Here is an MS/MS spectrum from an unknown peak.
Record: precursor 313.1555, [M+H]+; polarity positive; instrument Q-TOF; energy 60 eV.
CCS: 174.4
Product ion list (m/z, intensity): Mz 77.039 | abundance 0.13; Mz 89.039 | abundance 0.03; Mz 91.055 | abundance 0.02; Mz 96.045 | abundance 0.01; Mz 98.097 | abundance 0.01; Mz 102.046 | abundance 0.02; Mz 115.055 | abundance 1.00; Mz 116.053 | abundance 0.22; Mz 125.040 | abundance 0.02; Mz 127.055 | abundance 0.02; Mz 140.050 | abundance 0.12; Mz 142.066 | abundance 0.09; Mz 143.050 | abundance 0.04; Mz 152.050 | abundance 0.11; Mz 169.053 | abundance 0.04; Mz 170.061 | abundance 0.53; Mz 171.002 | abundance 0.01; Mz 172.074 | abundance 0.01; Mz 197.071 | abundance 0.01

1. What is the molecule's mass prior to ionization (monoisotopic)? 312.1474
2. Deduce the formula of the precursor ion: C18H21N2O3+
3. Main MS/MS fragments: 170.061 C11H8NO+; 169.053 C11H7NO+; 152.050 C11H6N+; 142.066 C10H8N+; 140.050 C10H6N+; 77.039 C6H5+
4. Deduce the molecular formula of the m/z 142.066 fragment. C10H8N+
5. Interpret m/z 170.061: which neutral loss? C7H13NO2
6. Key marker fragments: 77.039 = phenyl
7. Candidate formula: C18H20N2O3
8. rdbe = 10
9. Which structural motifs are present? amide; benzene ring; pyridine
10. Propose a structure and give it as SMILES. CC1CN(C(=O)c2cc(Oc3ccccc3)ccn2)CCCO1
